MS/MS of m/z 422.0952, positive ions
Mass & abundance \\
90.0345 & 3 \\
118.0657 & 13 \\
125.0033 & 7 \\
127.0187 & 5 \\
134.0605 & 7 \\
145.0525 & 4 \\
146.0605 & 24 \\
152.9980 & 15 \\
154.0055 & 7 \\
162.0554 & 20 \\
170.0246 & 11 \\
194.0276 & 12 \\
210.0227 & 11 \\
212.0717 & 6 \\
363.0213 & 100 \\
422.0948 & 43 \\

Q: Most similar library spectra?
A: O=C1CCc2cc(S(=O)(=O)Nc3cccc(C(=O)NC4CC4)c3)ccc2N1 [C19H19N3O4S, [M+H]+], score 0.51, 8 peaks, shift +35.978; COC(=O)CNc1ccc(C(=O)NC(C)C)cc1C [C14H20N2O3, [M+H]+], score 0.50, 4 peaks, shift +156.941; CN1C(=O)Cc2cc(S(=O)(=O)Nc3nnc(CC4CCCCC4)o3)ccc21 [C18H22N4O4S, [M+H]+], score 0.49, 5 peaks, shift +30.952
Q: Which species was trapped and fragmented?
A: [M+H]+
Q: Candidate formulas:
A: C14H23ClF2NO7P (+2.5 ppm), C19H20ClN3O4S (+3.8 ppm), C10H21Cl2F4N5O4 (-6.5 ppm); 237 CHNOPSFCl formulas within 10 ppm
Q: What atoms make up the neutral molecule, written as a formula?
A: C19H20ClN3O4S
Q: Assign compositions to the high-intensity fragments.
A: 363.0213 C16H12ClN2O4S+, 210.0227 C9H8NO3S+, 194.0276 C9H8NO2S+, 154.0055 C7H5ClNO+, 146.0605 C9H8NO+, 134.0605 C8H8NO+, 127.0187 C9H3O+, 118.0657 C8H8N+
Q: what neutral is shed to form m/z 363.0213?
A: C3H9N
Q: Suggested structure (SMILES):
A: CC(C)NC(=O)c1ccc(Cl)c(NS(=O)(=O)c2ccc3c(c2)CCC(=O)N3)c1
Q: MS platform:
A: Bruker timsTOF Pro 2
Q: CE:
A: stepped 20/40/60 eV
Q: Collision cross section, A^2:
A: 206.6
